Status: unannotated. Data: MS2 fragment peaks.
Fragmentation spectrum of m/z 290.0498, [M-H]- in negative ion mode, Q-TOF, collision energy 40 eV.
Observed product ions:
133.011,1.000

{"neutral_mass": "291.0565", "precursor_ion": "C14H12NO4S-", "fragments": "133.011 C8H5S-", "formula": "C14H13NO4S", "groups": "carboxylic acid, amide, benzene ring, morpholine, thiophene", "smiles": "O=C(O)C1COCCN1C(=O)c1cc2ccccc2s1"}
